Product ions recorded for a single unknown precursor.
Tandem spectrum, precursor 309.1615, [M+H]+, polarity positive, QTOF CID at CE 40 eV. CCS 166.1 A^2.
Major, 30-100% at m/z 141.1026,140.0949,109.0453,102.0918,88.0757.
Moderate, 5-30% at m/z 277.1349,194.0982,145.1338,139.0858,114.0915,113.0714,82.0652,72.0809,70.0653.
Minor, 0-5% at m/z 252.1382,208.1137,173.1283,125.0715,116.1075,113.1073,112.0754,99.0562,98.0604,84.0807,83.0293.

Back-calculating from [M+H]+, 309.1615 - 1.0073 yields a neutral mass of 308.1542 Da.
A 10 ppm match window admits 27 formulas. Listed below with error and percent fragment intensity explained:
C16H21FN2O3 +2.0 ppm, 100%
C10H22FN6O2P +5.3 ppm, 100%
C9H18F2N8O2 +7.0 ppm, 100%
The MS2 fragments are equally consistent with C16H21FN2O3 and with C9H18F2N8O2; C16H21FN2O3 is the formula (+2.0 ppm, RDBE 7).
Interpretation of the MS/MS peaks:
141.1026 C7H13N2O+, loss of C9H9FO2
140.0949 C7H12N2O+, loss of C9H10FO2
109.0453 C7H6F+, loss of C9H16N2O3; fluorobenzyl
102.0918 C5H12NO+, loss of C11H10FNO2
88.0757 C4H10NO+, loss of C12H12FNO2
Give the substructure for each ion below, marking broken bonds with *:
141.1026 *CCN1CCCN(*)CC1=O
140.0949 *CCN1CCCN(*)CC1=O
109.0453 *Cc1ccc(F)cc1
102.0918 *CCN(*)CCOC
The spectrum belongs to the C16H21FN2O3 compound c1cc(F)ccc1CC(=O)N1CCCN(CCOC)C(=O)C1.
